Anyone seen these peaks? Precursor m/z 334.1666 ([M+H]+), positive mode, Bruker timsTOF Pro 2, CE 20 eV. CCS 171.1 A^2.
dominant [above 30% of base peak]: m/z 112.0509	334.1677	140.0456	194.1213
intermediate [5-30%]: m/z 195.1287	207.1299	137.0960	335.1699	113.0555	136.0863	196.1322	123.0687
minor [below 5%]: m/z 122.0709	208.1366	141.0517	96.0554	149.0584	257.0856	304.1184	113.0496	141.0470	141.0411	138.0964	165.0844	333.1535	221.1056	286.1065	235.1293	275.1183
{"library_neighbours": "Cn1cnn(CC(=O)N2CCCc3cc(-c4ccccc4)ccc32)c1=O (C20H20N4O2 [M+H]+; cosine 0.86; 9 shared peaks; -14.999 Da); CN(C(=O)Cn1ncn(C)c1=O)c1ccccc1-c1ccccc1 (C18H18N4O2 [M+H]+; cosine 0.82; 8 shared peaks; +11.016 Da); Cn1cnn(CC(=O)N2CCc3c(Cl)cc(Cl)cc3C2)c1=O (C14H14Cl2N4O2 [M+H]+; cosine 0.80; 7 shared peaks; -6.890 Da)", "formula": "C16H20FN5O2", "fragments": "207.1299 C12H16FN2+; 195.1287 C11H16FN2+; 194.1213 C11H15FN2+; 140.0456 C5H6N3O2+; 112.0509 C4H6N3O+", "smiles": "CCCN1CCN(C(=O)Cn2ncn(C)c2=O)c2cc(F)ccc21"}
